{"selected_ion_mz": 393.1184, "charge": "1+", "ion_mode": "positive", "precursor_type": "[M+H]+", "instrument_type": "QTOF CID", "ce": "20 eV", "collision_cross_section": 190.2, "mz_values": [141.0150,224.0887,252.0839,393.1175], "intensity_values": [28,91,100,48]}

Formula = C20H19ClF2N2O2
Name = N-(3-chloro-2-methylphenyl)-1-(2,4-difluorobenzoyl)piperidine-4-carboxamide
Smiles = Cc1c(Cl)cccc1NC(=O)C1CCN(C(=O)c2ccc(F)cc2F)CC1
